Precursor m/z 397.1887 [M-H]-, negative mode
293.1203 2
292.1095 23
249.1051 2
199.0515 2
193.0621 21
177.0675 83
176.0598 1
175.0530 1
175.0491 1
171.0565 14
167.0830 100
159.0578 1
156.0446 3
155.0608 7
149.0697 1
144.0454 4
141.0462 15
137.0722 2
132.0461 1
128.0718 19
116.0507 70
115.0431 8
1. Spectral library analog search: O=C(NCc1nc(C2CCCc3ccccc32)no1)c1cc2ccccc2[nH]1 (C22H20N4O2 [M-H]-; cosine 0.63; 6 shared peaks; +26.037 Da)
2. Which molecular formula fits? C21H26N4O4
3. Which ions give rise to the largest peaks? 292.1095 C17H14N3O2-; 193.0621 C9H9N2O3-; 177.0675 C9H9N2O2-; 171.0565 C10H7N2O-; 167.0830 C8H11N2O2-; 141.0462 C9H5N2-; 128.0718 C6H10NO2-; 116.0507 C8H6N-
4. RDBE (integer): 11
5. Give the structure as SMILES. O=C(NCC(=O)N1CCCCC1C(=O)N1CCOCC1)c1cc2ccccc2[nH]1
6. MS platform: Bruker timsTOF Pro 2
7. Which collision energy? 60 eV
8. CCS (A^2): 193.3
